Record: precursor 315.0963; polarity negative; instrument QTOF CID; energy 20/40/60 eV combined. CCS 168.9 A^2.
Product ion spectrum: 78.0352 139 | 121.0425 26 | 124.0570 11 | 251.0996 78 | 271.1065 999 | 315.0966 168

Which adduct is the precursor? [M-H]-. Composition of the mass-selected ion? C14H14F3N2O3-. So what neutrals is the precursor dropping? CO2 (carbon dioxide) to 271.1065. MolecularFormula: C14H15F3N2O3. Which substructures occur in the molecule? carboxylic acid, amide, pyridine, trifluoromethyl. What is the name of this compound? 5-{[3-(trifluoromethyl)cyclohexyl]carbamoyl}pyridine-2-carboxylic acid. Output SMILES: O=C(NC1CCCC(C(F)(F)F)C1)c1ccc(C(=O)O)nc1.
